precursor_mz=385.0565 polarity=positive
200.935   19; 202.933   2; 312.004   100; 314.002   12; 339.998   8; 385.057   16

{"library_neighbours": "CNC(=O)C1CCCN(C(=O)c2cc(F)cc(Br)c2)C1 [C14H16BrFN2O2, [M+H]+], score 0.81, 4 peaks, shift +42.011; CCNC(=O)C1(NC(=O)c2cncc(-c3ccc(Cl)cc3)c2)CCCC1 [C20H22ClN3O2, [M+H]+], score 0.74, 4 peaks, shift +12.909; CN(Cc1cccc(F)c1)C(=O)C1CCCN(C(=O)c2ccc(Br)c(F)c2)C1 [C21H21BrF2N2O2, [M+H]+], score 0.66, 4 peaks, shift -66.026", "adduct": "[M+H]+", "neutral_mass": "384.0485", "formula": "C16H18BrFN2O3", "fragments": "339.998 C14H12BrFNO3+; 312.004 C13H12BrFNO2+; 200.935 C7H3BrFO+", "neutral_losses": "C2H7N (dimethylamine or ethylamine) to 339.998", "smiles": "CN(C)C(=O)C1CC2OCCC2N1C(=O)c1cc(F)ccc1Br", "instrument": "Bruker timsTOF Pro 2", "collision_energy": "20 eV", "ccs": "171.3"}
